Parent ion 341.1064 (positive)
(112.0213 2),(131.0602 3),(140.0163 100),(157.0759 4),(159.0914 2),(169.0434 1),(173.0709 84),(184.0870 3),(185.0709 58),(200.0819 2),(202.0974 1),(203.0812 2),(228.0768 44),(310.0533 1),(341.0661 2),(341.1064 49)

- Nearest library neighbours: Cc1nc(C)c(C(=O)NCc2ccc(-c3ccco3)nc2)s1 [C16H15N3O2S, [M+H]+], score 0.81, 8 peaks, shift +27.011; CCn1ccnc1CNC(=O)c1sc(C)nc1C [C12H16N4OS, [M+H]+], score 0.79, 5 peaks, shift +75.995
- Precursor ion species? [M+H]+
- Top-ranked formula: C17H16N4O2S
- Identify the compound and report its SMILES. Cc1nc(C)c(C(=O)N2CCc3nc4ccccn4c(=O)c3C2)s1
- Which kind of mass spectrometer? Orbitrap ID-X
- Which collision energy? 30% (normalized)
